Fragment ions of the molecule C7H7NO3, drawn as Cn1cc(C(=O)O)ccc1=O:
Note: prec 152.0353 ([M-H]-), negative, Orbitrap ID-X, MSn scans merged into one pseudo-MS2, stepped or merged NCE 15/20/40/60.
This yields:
strong (>30%): 152.0346 [C7H6NO3-] 108.0451 [C6H6NO-]
medium (5-30%): 81.0344 80.0266
weak (<5%): 93.0218 [C5H3NO-] 92.0141 [C5H2NO-] 54.0347
